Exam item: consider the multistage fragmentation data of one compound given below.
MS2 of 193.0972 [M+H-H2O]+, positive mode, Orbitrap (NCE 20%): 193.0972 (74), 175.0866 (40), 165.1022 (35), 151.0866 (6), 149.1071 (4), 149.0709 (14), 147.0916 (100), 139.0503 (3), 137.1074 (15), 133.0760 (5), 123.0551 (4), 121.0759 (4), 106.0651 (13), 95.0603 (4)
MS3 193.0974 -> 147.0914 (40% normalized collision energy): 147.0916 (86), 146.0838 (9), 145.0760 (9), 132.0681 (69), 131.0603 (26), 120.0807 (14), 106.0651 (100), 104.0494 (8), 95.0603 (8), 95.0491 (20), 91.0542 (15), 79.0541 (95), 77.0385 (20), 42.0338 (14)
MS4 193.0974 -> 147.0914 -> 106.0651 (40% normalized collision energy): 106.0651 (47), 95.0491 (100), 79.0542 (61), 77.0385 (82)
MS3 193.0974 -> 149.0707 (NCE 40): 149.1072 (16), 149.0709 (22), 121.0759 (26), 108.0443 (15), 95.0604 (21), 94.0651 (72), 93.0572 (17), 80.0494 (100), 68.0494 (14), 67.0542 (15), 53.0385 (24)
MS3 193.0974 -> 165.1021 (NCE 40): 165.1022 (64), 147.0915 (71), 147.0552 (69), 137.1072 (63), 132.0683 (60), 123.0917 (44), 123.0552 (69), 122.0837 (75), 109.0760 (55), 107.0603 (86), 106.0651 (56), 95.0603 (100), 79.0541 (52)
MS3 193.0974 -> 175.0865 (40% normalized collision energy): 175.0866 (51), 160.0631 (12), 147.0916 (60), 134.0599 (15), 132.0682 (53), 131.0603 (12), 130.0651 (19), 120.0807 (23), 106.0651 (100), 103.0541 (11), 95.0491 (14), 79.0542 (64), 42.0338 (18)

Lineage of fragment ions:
C10H13N2O2+ -(CH2O2)-> C9H11N2+ -(C2H3N)-> C7H8N+
C10H13N2O2+ -(C2H4O)-> C8H9N2O+
C10H13N2O2+ -(CO)-> C9H13N2O+
C10H13N2O2+ -(H2O)-> C10H11N2O+
Provide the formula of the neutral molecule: C10H14N2O3. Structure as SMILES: Cn1cc(C(=O)O)c(C2CCOCC2)n1.
